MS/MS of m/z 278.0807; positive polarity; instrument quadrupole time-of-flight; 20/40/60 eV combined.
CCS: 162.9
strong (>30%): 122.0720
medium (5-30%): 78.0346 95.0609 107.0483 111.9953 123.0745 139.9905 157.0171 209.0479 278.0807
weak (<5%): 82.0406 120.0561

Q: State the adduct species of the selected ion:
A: [M+H]+
Q: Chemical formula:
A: C12H12ClN5O
Q: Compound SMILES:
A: C1CC(NC(=O)c2ccc(Cl)cn2)(c2nnc[nH]2)C1
